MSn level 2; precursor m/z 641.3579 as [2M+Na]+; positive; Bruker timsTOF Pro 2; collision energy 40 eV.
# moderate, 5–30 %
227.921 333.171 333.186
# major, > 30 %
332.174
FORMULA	C19H23N3O
FRAGMENTS	332.174 C19H23N3NaO+
RDBE	10
